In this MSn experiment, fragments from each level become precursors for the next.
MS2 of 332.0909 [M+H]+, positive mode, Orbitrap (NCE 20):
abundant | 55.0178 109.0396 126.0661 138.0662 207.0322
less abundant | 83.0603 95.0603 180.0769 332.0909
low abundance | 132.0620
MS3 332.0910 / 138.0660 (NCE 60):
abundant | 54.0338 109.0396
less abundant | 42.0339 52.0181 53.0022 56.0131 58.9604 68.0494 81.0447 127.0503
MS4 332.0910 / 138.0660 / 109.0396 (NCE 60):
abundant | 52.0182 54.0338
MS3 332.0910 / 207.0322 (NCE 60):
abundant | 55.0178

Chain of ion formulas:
C15H15ClN5O2+, minus C9H7ClN2O gives C6H8N3O+, minus CH3N gives C5H5N2O+
C15H15ClN5O2+, minus C5H7N3O gives C10H8ClN2O+
Question: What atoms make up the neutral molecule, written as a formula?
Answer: C15H14ClN5O2
Question: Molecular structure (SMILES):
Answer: n1(C)nccc1C(=O)NCCc1nc(-c2cccc(Cl)c2)no1
